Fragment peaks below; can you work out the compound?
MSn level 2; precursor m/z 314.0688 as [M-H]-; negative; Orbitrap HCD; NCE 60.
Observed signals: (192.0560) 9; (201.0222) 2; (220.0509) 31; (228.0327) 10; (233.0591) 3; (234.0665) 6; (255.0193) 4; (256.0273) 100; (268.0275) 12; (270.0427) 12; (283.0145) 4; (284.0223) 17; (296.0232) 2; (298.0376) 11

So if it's [M-H]-, the molecule itself is 314.0688 + 1.0073 = 315.0761 Da.
28 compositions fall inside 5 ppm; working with C16H14ClN3O2 (-4.4 ppm; RDBE 11).
Fragment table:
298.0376 C15H9ClN3O2-, loss of CH4
284.0223 C14H7ClN3O2-, loss of C2H6
270.0427 C14H9ClN3O-, loss of C2H4O
268.0275 C14H7ClN3O-, loss of C2H6O
256.0273 C13H7ClN3O-, loss of C3H6O
Bond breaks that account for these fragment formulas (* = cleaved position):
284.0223 *Oc1cc2ncnc(Nc3cccc(Cl)c3)c2cc1O*
What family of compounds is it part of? Benzodiazines
Name: Tyrphostin; Formula: C16H14ClN3O2; SMILES: COc1cc2ncnc(Nc3cccc(Cl)c3)c2cc1OC
